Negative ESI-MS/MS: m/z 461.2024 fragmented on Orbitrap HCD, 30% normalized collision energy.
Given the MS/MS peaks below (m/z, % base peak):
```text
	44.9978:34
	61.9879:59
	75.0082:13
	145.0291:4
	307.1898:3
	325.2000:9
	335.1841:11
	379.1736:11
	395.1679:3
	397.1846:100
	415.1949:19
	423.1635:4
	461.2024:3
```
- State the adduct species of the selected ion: [M+HCOO]-
- Mass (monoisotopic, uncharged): 416.2046
- The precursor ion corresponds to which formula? C21H33O11-
- Peak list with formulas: 415.1949 C20H31O9-; 397.1846 C20H29O8-; 44.9978 CHO2-
- Fragment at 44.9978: CHO2-
- Which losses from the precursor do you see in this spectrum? CH2O2 (formic acid from the adduct) to 415.1949
- Which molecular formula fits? C20H32O9
- RDB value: 5
- Structural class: Lipids and lipid-like molecules > Prenol lipids > Terpene lactones
- Notes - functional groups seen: lactone; alcohol
- Which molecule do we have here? (1beta,2alpha,4xi,5xi,9xi,11alpha,12alpha,13xi,15beta)-1,2,4,11,12,14,15-Heptahydroxypicrasan-16-one
- Suggested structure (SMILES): CC1C(O)C(O)C2C3(C)C(O)C(O)CC(C)(O)C3CC3OC(=O)C(O)C1(O)C32C
